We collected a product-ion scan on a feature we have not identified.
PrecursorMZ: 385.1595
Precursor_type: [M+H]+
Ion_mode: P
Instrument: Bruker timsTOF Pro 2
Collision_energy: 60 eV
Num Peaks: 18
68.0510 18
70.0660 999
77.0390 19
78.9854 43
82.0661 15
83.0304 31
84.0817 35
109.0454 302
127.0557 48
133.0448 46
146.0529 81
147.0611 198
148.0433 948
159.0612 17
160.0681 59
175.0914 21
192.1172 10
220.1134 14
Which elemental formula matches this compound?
C18H25FN2O4S
Structure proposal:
C1CC(O)(Cc2cccc(F)c2)CCN1C(=O)C1CCCN1S(C)(=O)=O
